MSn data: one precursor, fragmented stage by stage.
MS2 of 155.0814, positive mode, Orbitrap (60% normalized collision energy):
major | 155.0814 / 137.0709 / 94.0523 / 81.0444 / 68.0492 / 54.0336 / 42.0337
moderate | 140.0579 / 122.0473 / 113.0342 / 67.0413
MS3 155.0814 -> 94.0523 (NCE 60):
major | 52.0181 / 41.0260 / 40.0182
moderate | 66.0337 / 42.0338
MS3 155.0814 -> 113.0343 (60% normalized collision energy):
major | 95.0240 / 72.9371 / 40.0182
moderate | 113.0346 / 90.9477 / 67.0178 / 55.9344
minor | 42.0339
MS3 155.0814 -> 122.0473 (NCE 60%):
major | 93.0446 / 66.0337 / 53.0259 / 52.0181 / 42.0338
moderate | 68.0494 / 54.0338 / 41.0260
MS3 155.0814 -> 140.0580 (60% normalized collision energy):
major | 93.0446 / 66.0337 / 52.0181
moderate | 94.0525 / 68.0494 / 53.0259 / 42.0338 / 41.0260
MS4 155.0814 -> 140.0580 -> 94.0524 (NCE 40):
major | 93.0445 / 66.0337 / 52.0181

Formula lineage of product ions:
C7H11N2O2+ -(C2H5O2)-> C5H6N2+
C7H11N2O2+ -(C3H6)-> C4H5N2O2+
C7H11N2O2+ -(CH5O)-> C6H6N2O+
C7H11N2O2+ -(CH3)-> C6H8N2O2+ -(CH2O2)-> C5H6N2+
Ion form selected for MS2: [M+H]+. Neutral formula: C7H10N2O2. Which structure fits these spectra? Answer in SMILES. CCc1cc(C(=O)O)nn1C.
